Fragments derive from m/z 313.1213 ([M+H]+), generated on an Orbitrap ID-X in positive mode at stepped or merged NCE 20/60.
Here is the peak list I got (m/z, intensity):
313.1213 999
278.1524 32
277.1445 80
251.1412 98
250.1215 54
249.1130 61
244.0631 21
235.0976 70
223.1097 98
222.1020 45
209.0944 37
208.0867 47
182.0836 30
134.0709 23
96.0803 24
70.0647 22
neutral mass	312.1142
precursor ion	C17H18ClN4+
fragments	278.1524 C17H18N4+, 277.1445 C17H17N4+, 250.1215 C15H14N4+, 249.1130 C15H13N4+, 235.0976 C14H11N4+, 209.0944 C13H11N3+, 208.0867 C13H10N3+
neutral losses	Cl (a chlorine radical) to 278.1524, ClH (hydrogen chloride) to 277.1445
diagnostic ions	70.0647 = pyrrolinium (proline/pyrrolidine immonium)
formula	C17H17ClN4
rdbe	11
groups	aniline nitrogen, benzene ring, pyrrolidine, pyrazole, pyrimidine, aryl chloride
smiles	Cc1cc(N2CCCC2)n2ncc(-c3ccccc3Cl)c2n1
